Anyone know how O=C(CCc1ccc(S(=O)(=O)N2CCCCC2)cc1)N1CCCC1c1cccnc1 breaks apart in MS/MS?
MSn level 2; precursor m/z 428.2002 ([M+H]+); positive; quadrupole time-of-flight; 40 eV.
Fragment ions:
84.0810|3;132.0815|2
147.0924|3;149.1076|3
174.0920|3;175.0873|10
210.0923|4;279.1499|26
295.1446|28;343.1118|100
345.1118|8;428.1998|9
CCS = 197.1
